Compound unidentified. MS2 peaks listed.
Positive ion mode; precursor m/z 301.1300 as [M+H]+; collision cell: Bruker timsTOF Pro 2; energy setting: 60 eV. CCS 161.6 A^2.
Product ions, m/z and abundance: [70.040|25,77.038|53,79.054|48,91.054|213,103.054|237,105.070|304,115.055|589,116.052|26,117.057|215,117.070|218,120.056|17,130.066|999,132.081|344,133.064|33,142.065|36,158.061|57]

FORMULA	C15H16N4O3
GROUPS	carboxylic acid, amide, benzene ring
SMILES	c1ncn(CCC(=O)N2Cc3ccccc3C(C(=O)O)C2)n1
